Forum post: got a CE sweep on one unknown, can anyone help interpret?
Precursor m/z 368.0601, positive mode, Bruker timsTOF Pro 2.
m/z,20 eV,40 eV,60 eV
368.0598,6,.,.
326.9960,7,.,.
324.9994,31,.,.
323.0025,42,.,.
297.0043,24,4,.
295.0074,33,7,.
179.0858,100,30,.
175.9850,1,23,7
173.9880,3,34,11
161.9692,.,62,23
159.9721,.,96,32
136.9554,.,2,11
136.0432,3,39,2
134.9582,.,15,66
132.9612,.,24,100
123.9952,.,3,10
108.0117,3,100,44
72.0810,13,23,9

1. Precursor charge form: [M+H]+
2. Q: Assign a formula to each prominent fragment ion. 323.0025 C11H13Cl2N2O3S+; 295.0074 C10H13Cl2N2O2S+; 179.0858 C6H15N2O2S+; 159.9721 C6H4Cl2N+; 136.0432 C4H10NO2S+; 108.0117 C2H6NO2S+; 72.0810 C4H10N+
3. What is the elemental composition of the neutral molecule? C13H19Cl2N3O3S
4. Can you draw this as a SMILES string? CCCN(CC(=O)Nc1cc(Cl)ccc1Cl)S(=O)(=O)N(C)C
